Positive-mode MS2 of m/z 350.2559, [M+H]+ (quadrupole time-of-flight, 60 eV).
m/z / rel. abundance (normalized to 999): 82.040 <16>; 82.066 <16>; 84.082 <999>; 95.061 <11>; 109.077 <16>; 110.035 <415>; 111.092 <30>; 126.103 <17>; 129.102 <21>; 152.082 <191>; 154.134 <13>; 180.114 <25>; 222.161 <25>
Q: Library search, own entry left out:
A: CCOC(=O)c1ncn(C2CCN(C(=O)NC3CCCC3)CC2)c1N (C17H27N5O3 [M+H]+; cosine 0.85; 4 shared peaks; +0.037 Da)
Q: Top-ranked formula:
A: C18H31N5O2
Q: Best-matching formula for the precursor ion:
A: C18H32N5O2+
Q: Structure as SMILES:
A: CC(C)CCn1ncc(NC(=O)NC2CCCCNC2=O)c1C(C)C
